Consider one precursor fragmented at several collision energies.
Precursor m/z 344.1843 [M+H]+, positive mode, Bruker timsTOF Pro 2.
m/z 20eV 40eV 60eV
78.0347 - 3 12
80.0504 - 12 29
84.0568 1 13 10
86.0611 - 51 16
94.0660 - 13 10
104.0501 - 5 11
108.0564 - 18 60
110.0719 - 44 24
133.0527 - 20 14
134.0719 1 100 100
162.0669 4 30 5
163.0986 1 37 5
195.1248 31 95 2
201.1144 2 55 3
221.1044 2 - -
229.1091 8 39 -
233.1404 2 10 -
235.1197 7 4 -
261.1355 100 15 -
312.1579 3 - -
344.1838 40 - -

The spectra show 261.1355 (C13H17N4O2+) as the strongest signal at low energy, with 134.0719 (C7H8N3+) taking its place at high energy.
fragments	261.1355 C13H17N4O2+, 229.1091 C12H13N4O+, 201.1144 C11H13N4+, 195.1248 C9H15N4O+, 163.0986 C8H11N4+, 162.0669 C8H8N3O+, 134.0719 C7H8N3+, 133.0527 C6H5N4+
formula	C16H21N7O2
smiles	c1c(-c2cnn(C)c2)noc1CN1CC(OC)CC1c1nc(C)n[nH]1
